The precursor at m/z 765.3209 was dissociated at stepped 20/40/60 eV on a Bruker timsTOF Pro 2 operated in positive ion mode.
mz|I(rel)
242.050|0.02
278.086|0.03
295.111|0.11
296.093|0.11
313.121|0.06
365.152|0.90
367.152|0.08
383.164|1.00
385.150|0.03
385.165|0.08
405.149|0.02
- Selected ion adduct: [2M+H]+
- Which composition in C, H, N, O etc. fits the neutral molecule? C18H26N2O5S
- Enter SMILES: Cc1ccc(S(=O)(=O)N2CCCC(NC(=O)C(C)C)C2)c(C)c1C(=O)O
